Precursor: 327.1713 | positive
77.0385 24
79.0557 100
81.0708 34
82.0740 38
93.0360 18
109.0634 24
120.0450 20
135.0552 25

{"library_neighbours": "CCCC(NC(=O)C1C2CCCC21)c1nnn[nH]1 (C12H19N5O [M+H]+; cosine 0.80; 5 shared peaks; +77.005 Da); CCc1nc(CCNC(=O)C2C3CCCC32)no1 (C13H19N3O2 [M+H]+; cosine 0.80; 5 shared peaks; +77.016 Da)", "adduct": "[M+H-CH3OH]+", "formula": "C20H26N2O4", "rdbe": "9", "groups": "methoxy, benzene ring", "smiles": "COC1(c2nc(-c3ccc(OC4CCOCC4)cc3)no2)CCCCC1", "instrument": "Bruker timsTOF Pro 2", "collision_energy": "60 eV", "ccs": "188.9"}
